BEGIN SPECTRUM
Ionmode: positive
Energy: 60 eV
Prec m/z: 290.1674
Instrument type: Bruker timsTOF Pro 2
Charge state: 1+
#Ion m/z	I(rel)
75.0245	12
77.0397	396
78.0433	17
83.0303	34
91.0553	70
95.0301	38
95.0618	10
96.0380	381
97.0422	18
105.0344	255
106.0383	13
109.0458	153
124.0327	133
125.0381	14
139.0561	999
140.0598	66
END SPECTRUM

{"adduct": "[M+H]+", "formula": "C16H20FN3O", "groups": "methoxy, tertiary amine, benzene ring, pyrrolidine, pyrazole, aryl fluoride", "smiles": "COc1ccc(CN2CCCC2c2cnn(C)c2)cc1F"}
